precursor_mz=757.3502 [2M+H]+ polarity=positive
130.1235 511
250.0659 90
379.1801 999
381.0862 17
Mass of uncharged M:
378.1726
Give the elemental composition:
C18H26N4O3S
Enter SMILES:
O=C(C(C)NC(=O)c1cc2c(C)nn(C)c2s1)N1CCC(OCC)CC1
Identify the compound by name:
N-[1-(4-ethoxypiperidin-1-yl)-1-oxopropan-2-yl]-1,3-dimethyl-1H-thieno[2,3-c]pyrazole-5-carboxamide
MS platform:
Bruker timsTOF Pro 2
Collision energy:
20 eV
CCS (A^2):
278.9
